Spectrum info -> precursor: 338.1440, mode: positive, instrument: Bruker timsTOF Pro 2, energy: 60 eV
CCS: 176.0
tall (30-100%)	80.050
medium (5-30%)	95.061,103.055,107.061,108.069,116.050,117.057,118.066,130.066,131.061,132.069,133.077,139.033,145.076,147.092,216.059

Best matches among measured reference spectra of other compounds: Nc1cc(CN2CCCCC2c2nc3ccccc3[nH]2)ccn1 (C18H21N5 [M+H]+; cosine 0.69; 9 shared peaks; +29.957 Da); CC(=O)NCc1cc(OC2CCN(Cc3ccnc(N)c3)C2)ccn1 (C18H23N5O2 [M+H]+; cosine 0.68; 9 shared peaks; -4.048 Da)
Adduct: [M+H]+
Possible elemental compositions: C18H19N5S (+1.8 ppm), C9H23Cl2F2N7 (+2.1 ppm), C11H24N5O3PS (+8.8 ppm); 49 CHNOPSFCl formulas within 10 ppm
Composition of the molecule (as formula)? C18H19N5S
Product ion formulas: 216.059 C11H10N3S+; 139.033 C6H7N2S+; 108.069 C6H8N2+; 107.061 C6H7N2+; 95.061 C5H7N2+; 80.050 C5H6N+
Predicted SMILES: C=CCn1c(SCc2ccnc(N)c2)nnc1-c1ccccc1C
